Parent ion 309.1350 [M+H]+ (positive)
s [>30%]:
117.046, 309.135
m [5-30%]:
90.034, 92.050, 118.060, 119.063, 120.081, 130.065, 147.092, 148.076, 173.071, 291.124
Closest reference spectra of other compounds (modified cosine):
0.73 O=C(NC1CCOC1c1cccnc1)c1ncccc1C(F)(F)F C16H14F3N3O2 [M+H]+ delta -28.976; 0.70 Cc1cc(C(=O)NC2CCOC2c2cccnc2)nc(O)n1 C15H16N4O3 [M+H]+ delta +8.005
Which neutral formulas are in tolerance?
C9H18ClFN8O (+0.4 ppm), C17H16N4O2 (+1.3 ppm), C13H21FO7 (+1.9 ppm), C17H24OS2 (+2.8 ppm); 35 CHNOPSFCl formulas within 10 ppm
What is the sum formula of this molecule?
C17H16N4O2
Precursor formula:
C17H17N4O2+
Assigned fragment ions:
291.124 C17H15N4O+, 148.076 C9H10NO+, 147.092 C9H11N2+, 130.065 C9H8N+, 120.081 C8H10N+, 117.046 C7H5N2+, 92.050 C6H6N+, 90.034 C6H4N+
Inferred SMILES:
Cc1nc(C(=O)NC2CCOC2c2cccnc2)ccc1C#N
Instrument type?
Bruker timsTOF Pro 2
Which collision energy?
stepped 20/40/60 eV
CCS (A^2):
181.7
